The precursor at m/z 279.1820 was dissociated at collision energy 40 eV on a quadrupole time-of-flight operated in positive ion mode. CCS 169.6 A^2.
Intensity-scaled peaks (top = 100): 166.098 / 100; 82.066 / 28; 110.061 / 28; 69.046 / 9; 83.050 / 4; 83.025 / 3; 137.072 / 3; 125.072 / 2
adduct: [M+H]+
formula: C14H22N4O2
smiles: Cc1noc(C2CCN(CC(=O)N(C)CC3CC3)C2)n1
